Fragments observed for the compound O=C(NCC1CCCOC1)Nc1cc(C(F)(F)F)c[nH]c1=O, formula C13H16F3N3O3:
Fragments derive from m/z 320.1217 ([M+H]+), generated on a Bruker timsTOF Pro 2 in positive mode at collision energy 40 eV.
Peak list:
81.0703 2 C6H9+
116.1074 3 C6H14NO+
141.0266 12
161.0327 10 C6H4F3N2+
179.0433 100 C6H6F3N2O+
205.0224 12 C7H4F3N2O2+
Collision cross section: 165.8
